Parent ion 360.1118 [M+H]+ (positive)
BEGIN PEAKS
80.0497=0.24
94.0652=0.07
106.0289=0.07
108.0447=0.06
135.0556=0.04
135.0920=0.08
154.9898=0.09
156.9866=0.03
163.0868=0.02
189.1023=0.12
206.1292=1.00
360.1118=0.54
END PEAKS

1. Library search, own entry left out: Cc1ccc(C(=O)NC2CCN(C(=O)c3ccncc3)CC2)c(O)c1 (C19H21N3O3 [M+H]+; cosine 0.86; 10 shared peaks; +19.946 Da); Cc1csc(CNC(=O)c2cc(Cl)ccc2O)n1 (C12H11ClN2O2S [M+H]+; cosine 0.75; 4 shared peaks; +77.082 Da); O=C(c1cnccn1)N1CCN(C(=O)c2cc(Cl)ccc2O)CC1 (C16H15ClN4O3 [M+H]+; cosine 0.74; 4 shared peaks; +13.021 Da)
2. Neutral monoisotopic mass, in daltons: 359.1037
3. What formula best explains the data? C18H18ClN3O3
4. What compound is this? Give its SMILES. O=C(NC1CCN(C(=O)c2ccncc2)CC1)c1cc(Cl)ccc1O
5. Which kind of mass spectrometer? Bruker timsTOF Pro 2
6. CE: 20/40/60 eV combined
7. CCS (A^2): 197.3
